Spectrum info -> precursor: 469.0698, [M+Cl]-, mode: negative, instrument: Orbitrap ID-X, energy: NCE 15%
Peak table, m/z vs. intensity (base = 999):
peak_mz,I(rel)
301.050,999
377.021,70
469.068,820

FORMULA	C17H18N6O6S
RDBE	12
GROUPS	alcohol, nitro, thioether, benzene ring, imidazole, pyrimidine
SMILES	Nc1nc(SCc2ccc([N+](=O)[O-])cc2)c2ncn(C3OC(CO)C(O)C3O)c2n1
NAME	NBTGR
